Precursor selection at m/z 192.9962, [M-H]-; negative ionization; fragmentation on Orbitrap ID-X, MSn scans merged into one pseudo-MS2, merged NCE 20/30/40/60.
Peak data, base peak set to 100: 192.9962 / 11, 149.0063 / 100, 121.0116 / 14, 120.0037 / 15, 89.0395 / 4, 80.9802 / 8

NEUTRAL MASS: 194.0038
PRECURSOR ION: C9H5O3S-
FRAGMENTS: 149.0063 C8H5OS-; 121.0116 C7H5S-; 120.0037 C7H4S-
NEUTRAL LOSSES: CO2 (carbon dioxide) to 149.0063
FORMULA: C9H6O3S
GROUPS: carboxylic acid; phenol; benzene ring; thiophene
SMILES: c1(O)cc(C(=O)O)cc2ccsc12
